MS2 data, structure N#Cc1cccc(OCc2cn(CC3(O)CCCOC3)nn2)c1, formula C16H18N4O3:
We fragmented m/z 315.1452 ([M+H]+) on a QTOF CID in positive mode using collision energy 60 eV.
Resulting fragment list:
30-100%: 83.0493	120.0452 | 5-30%: 77.0396	79.0556	82.0416	91.0550	93.0341	101.0603 | 0-5%: 92.0506	93.0388	93.0585	94.0659	97.0653	103.0549	104.0487	106.0658	118.0636	128.0494	133.0525	197.1149
